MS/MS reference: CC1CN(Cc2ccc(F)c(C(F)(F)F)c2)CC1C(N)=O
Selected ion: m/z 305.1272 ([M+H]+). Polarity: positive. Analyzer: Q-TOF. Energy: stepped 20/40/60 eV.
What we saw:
# STRONG (above 30% of base peak)
177.033,305.128
# MEDIUM (5-30%)
127.036,288.101
# WEAK (below 5%)
82.066,83.050,127.087,137.020,157.026,260.106
